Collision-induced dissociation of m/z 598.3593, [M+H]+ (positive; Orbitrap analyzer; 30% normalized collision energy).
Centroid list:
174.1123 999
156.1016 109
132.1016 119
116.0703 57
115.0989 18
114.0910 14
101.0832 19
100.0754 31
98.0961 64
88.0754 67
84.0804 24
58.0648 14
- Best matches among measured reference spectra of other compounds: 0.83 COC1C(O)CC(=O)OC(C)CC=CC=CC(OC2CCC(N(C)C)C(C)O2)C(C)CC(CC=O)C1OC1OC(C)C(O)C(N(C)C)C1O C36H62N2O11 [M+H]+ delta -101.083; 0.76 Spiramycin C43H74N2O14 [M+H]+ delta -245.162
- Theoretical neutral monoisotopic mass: 597.3513
- Formula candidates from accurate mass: C31H51NO10 (+1.2 ppm), C24H52Cl2F3N7O2 (+1.4 ppm), C31H53FN3O3PS (-1.5 ppm), C32H50ClF6N (-2.6 ppm); 115 CHNOPSFCl formulas within 5 ppm
- Which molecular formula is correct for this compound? C31H51NO10
- Product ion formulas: 174.1123 C8H16NO3+; 156.1016 C8H14NO2+; 132.1016 C6H14NO2+; 116.0703 C5H10NO2+; 100.0754 C5H10NO+; 98.0961 C6H12N+; 88.0754 C4H10NO+
- Which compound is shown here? Mycaminosyltylonolide
- Give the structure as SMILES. CCC1OC(=O)CC(O)C(C)C(OC2OC(C)C(O)C(N(C)C)C2O)C(CC=O)CC(C)C(=O)C=CC(C)=CC1CO
